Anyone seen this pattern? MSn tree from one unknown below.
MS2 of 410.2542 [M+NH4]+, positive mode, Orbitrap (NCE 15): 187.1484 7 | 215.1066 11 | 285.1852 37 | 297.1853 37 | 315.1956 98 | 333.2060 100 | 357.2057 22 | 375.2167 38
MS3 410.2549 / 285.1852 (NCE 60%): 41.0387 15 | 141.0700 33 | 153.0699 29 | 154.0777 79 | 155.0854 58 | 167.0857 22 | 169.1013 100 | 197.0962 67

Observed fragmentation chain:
C22H36NO6+, minus C3H11NO4 gives C19H25O2+
FORMULA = C22H32O6
NP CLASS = Terpenoids > Diterpenoids
SMILES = CC(=O)OCC(=CC(=O)O)CCC1C(C=O)=CC(O)C2C(C)(C)CCCC12C
